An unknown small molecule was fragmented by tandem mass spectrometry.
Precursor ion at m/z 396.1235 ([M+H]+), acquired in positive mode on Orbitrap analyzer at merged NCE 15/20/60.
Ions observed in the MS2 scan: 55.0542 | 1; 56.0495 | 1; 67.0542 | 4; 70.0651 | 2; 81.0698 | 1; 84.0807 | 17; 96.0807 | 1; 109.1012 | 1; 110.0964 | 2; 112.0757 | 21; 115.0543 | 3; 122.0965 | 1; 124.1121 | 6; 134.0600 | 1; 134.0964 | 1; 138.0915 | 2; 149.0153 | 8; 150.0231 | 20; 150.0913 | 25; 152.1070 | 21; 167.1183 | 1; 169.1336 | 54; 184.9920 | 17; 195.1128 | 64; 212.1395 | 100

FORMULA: C19H23Cl2N3O2
SMILES: O=C1CC(C2CCCCN2C(=O)NC2CCc3c2ccc(Cl)c3Cl)CN1
